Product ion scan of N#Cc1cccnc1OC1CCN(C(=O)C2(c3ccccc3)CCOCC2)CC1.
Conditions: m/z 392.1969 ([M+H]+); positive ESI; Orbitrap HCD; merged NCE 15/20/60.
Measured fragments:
dominant [30-100%] at m/z 91.0540,131.0855,161.0962,230.1177,272.1646.
intermediate [5-30%] at m/z 103.0540,105.0697,117.0698,143.0855,158.0965.
minor [0-5%] at m/z 83.0489,84.0807,121.0396,128.0619,160.1123,392.1966.
